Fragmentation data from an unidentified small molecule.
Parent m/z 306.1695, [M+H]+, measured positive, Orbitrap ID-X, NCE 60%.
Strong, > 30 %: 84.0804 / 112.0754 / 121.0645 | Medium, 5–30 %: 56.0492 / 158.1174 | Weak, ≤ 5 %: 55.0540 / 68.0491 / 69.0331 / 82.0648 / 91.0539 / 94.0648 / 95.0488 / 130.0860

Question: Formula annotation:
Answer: C17H23NO4
Question: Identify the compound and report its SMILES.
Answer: O=C(Cc1ccc(OC)cc1)N1CCC(C(=O)OCC)CC1
Question: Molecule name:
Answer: ethyl 1-[(4-methoxyphenyl)acetyl]-4-piperidinecarboxylate
